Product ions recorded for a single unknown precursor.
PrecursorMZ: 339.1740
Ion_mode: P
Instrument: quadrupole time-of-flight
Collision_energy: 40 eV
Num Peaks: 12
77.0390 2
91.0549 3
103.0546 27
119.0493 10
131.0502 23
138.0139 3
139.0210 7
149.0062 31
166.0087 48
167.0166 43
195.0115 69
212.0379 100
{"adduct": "[M+H]+", "neutral_mass": "338.1664", "precursor_ion": "C17H27N2O3S+", "diagnostic_ions": "77.0390 = phenyl", "formula": "C17H26N2O3S", "rdbe": "6", "groups": "amide, sulfonamide, benzene ring", "smiles": "Cc1cc(C)c(S(N)(=O)=O)cc1C(=O)N(CCC(C)C)C1CC1"}
